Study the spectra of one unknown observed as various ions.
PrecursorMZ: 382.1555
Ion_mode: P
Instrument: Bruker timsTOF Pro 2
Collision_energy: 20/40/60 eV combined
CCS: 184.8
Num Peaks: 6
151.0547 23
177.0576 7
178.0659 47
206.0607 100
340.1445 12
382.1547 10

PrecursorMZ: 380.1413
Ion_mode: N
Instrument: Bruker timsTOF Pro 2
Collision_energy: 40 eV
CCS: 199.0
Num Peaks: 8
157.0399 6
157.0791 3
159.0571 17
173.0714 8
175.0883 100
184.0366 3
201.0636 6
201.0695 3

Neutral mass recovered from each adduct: 381.1482 from 382.1555 as [M+H]+; 381.1486 from 380.1413 as [M-H]-.
FORMULA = C24H19N3O2
FRAGMENTS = from the [M+H]+ precursor, 340.1445 C22H18N3O+; 206.0607 C14H8NO+; 178.0659 C13H8N+; 177.0576 C13H7N+; 151.0547 C12H7+
SMILES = CC(=O)N1CCc2cc(NC(=O)c3ccccc3-c3ccccc3C#N)ccc21
